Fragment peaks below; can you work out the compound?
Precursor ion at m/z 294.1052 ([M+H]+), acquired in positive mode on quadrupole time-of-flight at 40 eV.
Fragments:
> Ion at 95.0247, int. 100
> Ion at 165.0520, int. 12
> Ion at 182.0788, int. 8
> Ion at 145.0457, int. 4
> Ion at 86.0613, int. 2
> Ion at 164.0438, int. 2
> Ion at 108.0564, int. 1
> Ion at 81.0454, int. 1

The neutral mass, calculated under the [M+H]+ assumption, is 294.1052 - 1.0073 = 293.0979 Da.
Elemental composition C14H13F2N3O2 (+1.2 ppm, RDBE 9), picked from 34 formulas within 10 ppm.
Peak-by-peak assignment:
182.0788 C10H10F2N+, loss of C4H4N2O2
165.0520 C10H7F2+, loss of C4H7N3O2
Annotation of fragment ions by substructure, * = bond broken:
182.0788 *C1CC(c2ccc(F)c(F)c2)N(*)C1
Everything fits 5-(3,4-difluorophenyl)-1-(1H-pyrazole-4-carbonyl)pyrrolidin-3-ol, C14H13F2N3O2, SMILES O=C(c1cn[nH]c1)N1CC(O)CC1c1ccc(F)c(F)c1.
